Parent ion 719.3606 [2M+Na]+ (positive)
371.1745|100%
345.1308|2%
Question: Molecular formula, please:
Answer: C19H25FN2O3
Question: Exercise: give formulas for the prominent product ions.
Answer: 371.1745 C19H25FN2NaO3+
Question: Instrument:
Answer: Bruker timsTOF Pro 2
Question: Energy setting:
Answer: 40 eV
Question: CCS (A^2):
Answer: 253.4
